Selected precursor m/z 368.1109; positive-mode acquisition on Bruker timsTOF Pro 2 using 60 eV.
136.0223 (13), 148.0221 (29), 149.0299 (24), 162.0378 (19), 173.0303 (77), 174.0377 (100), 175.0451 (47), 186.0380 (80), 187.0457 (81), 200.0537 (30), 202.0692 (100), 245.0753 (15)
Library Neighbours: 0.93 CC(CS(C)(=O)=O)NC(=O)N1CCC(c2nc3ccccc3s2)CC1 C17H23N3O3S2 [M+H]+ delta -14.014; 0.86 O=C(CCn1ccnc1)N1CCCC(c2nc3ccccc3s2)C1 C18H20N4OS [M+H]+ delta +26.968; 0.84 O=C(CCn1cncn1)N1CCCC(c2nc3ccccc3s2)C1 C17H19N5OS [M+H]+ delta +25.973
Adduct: [M+H]+
Formula: C16H21N3O3S2
Fragments: 202.0692 C12H12NS+, 200.0537 C12H10NS+, 186.0380 C11H8NS+, 175.0451 C10H9NS+, 174.0377 C10H8NS+, 162.0378 C9H8NS+, 149.0299 C8H7NS+, 148.0221 C8H6NS+
Smiles: CS(=O)(=O)CCNC(=O)N1CCC(c2nc3ccccc3s2)CC1
